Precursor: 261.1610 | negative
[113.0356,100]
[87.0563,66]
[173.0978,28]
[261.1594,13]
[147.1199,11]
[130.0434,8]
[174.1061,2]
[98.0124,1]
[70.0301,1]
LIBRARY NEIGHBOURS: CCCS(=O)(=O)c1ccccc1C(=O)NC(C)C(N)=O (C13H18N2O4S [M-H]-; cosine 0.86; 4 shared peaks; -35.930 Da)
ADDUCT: [M-H]-
CANDIDATE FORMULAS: C15H22N2O2 (+0.6 ppm), C10H23ClN6 (+3.8 ppm), C14H27ClO2 (-6.4 ppm), C13H21F3N2 (+9.9 ppm); 8 CHNOPSFCl formulas within 10 ppm
FORMULA: C15H22N2O2
NAME: 2-[2-(4-butylphenyl)acetamido]propanamide
SMILES: CCCCc1ccc(CC(=O)NC(C)C(N)=O)cc1
INSTRUMENT: Bruker timsTOF Pro 2
COLLISION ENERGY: 20/40/60 eV combined
CCS: 173.6
